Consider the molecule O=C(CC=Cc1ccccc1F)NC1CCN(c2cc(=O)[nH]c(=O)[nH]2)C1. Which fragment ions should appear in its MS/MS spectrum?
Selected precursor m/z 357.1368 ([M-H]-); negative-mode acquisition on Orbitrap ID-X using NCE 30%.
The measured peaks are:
strong (>30%): 195.0884 [C8H11N4O2-]
medium (5-30%): 41.9982 [CNO-] 115.0551 [C9H7-] 135.0613 [C9H8F-] 178.0622 [C8H8N3O2-] 221.0678 [C9H9N4O3-] 357.1371 [C18H18FN4O3-]
